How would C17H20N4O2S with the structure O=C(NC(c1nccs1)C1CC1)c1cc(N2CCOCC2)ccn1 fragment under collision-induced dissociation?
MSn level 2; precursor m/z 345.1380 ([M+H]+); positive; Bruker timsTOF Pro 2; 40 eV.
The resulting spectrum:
138.038 | 1.00 [C7H8NS+] / 136.022 | 0.46 [C7H6NS+] / 123.014 | 0.31 [C6H5NS+] / 163.087 | 0.16 [C9H11N2O+] / 98.006 | 0.05 [C4H4NS+] / 140.033 | 0.05 / 105.058 | 0.04 [C7H7N+] / 260.139 | 0.03 [C14H18N3O2+] / 111.026 | 0.02
Collision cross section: 184.7
